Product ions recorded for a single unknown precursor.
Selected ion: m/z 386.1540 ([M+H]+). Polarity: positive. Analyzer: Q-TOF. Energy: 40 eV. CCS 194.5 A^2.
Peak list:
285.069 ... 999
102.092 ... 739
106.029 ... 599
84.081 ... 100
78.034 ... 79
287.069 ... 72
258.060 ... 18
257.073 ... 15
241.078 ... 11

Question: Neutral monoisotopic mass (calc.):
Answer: 385.1460
Question: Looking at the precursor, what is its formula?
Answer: C20H24N3O3S+
Question: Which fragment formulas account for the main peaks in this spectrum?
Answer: 285.069 C15H13N2O2S+; 106.029 C6H4NO+; 102.092 C5H12NO+
Question: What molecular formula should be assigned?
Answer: C20H23N3O3S
Question: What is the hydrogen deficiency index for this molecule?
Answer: 11
Question: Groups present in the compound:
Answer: amide; alcohol; pyridine; pyrrolidine; thiophene
Question: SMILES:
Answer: O=C(Nc1sc2c(c1C(=O)N1CCC(CO)C1)CCCC2)c1cccnc1
Question: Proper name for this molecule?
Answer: N-{3-[3-(hydroxymethyl)pyrrolidine-1-carbonyl]-4,5,6,7-tetrahydro-1-benzothiophen-2-yl}pyridine-3-carboxamide
